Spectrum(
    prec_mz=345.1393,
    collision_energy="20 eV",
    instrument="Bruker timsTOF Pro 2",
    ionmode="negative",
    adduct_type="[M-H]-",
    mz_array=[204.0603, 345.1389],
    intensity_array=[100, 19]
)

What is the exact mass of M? 346.1463. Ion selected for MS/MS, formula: C17H21N4O2S-. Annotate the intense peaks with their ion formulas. 204.0603 C10H10N3S-. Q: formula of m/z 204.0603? C10H10N3S-. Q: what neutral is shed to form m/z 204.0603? C7H11NO2. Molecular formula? C17H22N4O2S. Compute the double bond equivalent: 9. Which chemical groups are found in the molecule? alcohol, urea, benzene ring. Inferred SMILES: c1(C)cc(C)cc(-c2nnc(NC(=O)NCC3CCC(O)C3)s2)c1. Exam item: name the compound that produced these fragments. 3-[5-(3,5-dimethylphenyl)-1,3,4-thiadiazol-2-yl]-1-[(3-hydroxycyclopentyl)methyl]urea.
